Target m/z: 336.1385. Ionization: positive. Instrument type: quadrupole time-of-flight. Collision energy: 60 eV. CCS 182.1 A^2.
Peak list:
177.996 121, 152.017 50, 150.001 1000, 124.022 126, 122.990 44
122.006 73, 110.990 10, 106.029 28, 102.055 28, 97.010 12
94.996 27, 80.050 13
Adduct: [M+H]+
Formula: C16H21N3O3S
Smiles: CCN(CC(=O)NC(C)(C)C)C(=O)c1cnc(-c2ccco2)s1
